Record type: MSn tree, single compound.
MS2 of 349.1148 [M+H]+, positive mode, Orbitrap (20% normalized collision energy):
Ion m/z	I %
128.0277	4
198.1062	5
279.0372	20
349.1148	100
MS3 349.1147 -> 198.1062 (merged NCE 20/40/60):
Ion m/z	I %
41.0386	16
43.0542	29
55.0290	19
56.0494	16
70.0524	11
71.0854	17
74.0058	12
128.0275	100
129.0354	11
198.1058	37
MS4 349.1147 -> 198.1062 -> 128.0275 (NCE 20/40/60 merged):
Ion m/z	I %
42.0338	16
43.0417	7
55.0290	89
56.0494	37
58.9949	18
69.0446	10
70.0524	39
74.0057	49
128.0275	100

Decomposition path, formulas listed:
C16H21N4OS2+ -(C7H5NOS)-> C9H16N3S+ -(C5H10)-> C4H6N3S+
{"formula": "C16H20N4OS2", "smiles": "n1(C)c(Cn2c(=O)sc3ccccc32)nnc1SCCC(C)C"}
